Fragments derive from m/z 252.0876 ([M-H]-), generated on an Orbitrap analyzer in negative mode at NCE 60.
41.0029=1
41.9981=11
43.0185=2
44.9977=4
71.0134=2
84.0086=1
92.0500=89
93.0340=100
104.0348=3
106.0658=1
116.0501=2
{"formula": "C12H15NO5", "precursor_ion": "C12H14NO5-", "fragments": "93.0340 C6H5O-, 44.9977 CHO2-, 41.9981 CNO-", "diagnostic_ions": "41.9981 = cyanate", "smiles": "CC(Oc1ccccc1)C(=O)NCC(O)C(=O)O"}
